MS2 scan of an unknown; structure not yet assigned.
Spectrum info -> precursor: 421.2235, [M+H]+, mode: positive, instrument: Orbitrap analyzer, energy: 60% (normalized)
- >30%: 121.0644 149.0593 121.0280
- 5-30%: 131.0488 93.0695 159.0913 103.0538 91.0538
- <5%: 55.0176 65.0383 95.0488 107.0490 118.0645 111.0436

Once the [M+H]+ adduct is accounted for, M = 421.2235 - 1.0073 = 420.2162 Da.
Considering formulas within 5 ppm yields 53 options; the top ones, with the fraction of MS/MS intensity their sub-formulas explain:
C24H28N4O3 +0.2 ppm, 100%
C14H26F2N10O3 +1.1 ppm, 100%
C19H29ClN8O +2.2 ppm, 100%
C21H29FN4O4 -2.5 ppm, 100%
Tied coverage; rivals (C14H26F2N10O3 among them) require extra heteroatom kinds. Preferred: C24H28N4O3, +0.2 ppm, RDBE 13.
Fragment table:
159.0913 C10H11N2+, loss of C14H18N2O3
149.0593 C9H9O2+, loss of C15H20N4O
131.0488 C9H7O+, loss of C15H22N4O2
121.0644 C8H9O+, loss of C16H20N4O2
121.0280 C7H5O2+, loss of C17H24N4O
103.0538 C8H7+, loss of C16H22N4O3
93.0695 C7H9+, loss of C17H20N4O3
91.0538 C7H7+, loss of C17H22N4O3
55.0176 C3H3O+, loss of C21H26N4O2
Interpreted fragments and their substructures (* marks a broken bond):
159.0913 *Cc1nc2ccccc2n1CC
149.0593 *C(=O)c1ccccc1OCC
121.0644 *c1ccccc1OCC
121.0280 *Oc1ccccc1C(*)=O
This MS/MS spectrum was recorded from n1(CC)c(CNC(=O)C2CCCN2C(=O)c2ccccc2OCC)nc2ccccc21, which has the formula C24H28N4O3.
